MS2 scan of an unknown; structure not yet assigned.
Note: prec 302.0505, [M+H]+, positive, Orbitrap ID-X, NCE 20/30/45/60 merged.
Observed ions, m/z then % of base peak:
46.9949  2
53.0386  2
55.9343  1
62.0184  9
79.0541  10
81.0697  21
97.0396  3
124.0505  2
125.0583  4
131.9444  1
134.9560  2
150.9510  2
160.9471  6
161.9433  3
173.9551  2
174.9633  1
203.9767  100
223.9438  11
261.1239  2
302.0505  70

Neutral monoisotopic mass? 301.0426
What's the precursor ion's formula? C11H17BrN3O2+
Fragment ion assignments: 203.9767 C5H7BrN3O+; 81.0697 C6H9+; 79.0541 C6H7+
Suggest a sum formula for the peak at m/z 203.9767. C5H7BrN3O+
Neutral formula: C11H16BrN3O2
Please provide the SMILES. Brc1c(NC2CCC(O)CC2)cnn(C)c1=O
